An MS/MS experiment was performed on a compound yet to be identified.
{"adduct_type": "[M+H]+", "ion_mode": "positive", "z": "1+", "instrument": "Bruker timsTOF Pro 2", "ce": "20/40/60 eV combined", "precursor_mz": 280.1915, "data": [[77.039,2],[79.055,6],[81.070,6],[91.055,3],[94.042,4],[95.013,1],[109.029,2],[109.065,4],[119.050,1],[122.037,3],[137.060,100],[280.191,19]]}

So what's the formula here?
C16H25NO3
Which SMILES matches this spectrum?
COCC1CCCN(C(=O)c2ccoc2C(C)C)CC1
